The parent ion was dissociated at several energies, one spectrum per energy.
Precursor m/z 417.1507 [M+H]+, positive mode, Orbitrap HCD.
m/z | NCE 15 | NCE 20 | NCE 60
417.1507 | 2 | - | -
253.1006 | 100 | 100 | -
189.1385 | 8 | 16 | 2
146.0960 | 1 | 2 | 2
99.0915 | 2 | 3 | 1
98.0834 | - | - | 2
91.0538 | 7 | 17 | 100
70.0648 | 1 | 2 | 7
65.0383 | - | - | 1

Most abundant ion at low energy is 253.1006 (C12H17N2O2S+); at high energy it is 91.0538 (C7H7+).
Candidate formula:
C19H21FN6O2S
Structure, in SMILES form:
O=S(=O)(Cc1ccccc1)N1CCN(Cc2nnnn2-c2cccc(F)c2)CC1
